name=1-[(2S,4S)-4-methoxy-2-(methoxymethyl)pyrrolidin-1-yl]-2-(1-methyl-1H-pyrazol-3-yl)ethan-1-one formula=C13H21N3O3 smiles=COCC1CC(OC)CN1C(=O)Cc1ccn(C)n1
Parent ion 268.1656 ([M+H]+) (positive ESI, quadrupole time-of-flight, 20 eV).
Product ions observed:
peak 82.0652 I=4
peak 95.0608 I=15
peak 114.0918 I=39
peak 123.0556 I=3
peak 146.1182 I=100
peak 236.1402 I=53
peak 268.1664 I=66
